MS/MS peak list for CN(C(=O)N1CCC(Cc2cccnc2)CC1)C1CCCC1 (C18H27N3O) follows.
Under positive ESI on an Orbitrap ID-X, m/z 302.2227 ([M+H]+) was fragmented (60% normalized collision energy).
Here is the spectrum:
55.054   5% (C4H7+),
58.029   27% (C2H4NO+),
65.038   8% (C5H5+),
69.070   26% (C5H9+),
92.049   100% (C6H6N+),
93.057   16% (C6H7N+),
106.065   18% (C7H8N+),
117.057   7% (C8H7N+),
118.065   23% (C8H8N+),
130.065   11% (C9H8N+),
131.073   12% (C9H9N+),
132.081   23% (C9H10N+),
144.081   5% (C10H10N+),
145.088   7% (C10H11N+),
146.096   24% (C10H12N+),
158.096   5% (C11H12N+),
160.112   10% (C11H14N+),
203.118   16% (C12H15N2O+)
